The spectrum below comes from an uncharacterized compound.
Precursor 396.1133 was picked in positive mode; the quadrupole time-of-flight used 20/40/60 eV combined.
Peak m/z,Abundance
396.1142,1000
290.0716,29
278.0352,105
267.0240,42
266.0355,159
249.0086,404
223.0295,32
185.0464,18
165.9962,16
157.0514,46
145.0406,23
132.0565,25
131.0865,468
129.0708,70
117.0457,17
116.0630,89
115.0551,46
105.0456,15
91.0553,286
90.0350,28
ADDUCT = [M+H]+
FORMULA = C19H17N5O3S
GROUPS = amide, aniline nitrogen, sulfonamide, benzene ring, pyrrolidine
SMILES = O=C(c1nc2n(n1)-c1ccccc1S(=O)(=O)N2)N1CCCC1c1ccccc1
